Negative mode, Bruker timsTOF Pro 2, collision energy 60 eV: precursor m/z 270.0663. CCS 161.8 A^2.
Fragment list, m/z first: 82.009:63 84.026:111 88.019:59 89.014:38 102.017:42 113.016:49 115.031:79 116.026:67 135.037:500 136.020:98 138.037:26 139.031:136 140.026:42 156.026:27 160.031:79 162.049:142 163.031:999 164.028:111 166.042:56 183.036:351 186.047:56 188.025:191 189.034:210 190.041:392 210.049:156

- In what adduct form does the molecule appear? [M-H]-
- Anyone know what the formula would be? C12H9F4N3
- Proposed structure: Fc1ccc2ncnc(NC3CC3C(F)(F)F)c2c1
